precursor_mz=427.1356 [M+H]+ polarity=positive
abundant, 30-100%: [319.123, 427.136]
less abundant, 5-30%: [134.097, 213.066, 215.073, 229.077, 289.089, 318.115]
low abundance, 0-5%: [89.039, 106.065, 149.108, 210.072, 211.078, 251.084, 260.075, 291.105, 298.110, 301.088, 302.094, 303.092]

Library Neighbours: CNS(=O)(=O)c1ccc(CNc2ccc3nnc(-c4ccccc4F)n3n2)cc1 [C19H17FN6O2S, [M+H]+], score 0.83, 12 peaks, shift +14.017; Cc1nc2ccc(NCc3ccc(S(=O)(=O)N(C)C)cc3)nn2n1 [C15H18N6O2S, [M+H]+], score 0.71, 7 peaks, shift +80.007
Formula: C20H19FN6O2S
Smiles: CCNS(=O)(=O)c1ccc(CNc2ccc3nnc(-c4cccc(F)c4)n3n2)cc1
Name: N-ethyl-4-({[3-(3-fluorophenyl)-[1,2,4]triazolo[4,3-b]pyridazin-6-yl]amino}methyl)benzene-1-sulfonamide
Instrument: Bruker timsTOF Pro 2
Collision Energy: 40 eV
Ccs: 196.5
